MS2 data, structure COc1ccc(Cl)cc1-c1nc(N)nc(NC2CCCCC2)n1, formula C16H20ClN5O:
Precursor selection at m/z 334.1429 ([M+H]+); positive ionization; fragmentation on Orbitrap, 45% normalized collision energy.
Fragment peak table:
43.029:26 55.054:35[C4H7+] 85.051:61 168.021:57 185.048:46 237.041:999[C9H8ClN5O+] 252.064:846[C10H11ClN5O+] 319.119:33[C15H18ClN5O+] 334.143:195[C16H21ClN5O+]
